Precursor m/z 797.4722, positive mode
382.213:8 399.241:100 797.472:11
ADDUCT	[2M+H]+
FORMULA	C22H30N4O3
PRECURSOR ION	C44H61N8O6+
FRAGMENTS	399.241 C22H31N4O3+; 382.213 C22H28N3O3+
SMILES	NC(=O)c1c[nH]c(C(=O)N2CCC(C3(NC(=O)CC4CC4C4CC4)CC3)CC2)c1
INSTRUMENT	Bruker timsTOF Pro 2
COLLISION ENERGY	20 eV
CCS	269.8
